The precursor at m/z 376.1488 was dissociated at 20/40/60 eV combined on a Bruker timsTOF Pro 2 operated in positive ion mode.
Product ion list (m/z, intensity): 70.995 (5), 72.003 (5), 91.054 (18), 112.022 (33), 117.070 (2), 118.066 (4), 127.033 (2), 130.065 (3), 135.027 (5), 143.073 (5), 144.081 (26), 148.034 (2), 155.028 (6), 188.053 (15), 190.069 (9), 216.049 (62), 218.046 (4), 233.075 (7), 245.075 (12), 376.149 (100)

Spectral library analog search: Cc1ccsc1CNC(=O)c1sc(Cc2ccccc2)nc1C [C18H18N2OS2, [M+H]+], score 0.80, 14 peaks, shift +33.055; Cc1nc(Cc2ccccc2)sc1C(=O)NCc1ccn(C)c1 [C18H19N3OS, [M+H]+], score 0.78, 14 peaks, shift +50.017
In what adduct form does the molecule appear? [M+H]+
Neutral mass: 375.1405
What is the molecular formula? C22H21N3OS
Fragment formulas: 216.049 C12H10NOS+, 144.081 C10H10N+, 112.022 C5H6NS+
Putative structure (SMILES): Cc1nc(Cc2ccccc2)sc1C(=O)NCCc1c[nH]c2ccccc12
